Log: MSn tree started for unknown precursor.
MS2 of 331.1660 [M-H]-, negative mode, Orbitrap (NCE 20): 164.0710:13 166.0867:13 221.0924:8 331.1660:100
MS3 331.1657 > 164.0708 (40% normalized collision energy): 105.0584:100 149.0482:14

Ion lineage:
C18H23N2O4- -(C9H13NO2)-> C9H10NO2-
1. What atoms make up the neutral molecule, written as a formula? C18H24N2O4
2. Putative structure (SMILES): COC(=O)c1ccc(NC(=O)CNC(=O)C2CCCCC2)c(C)c1
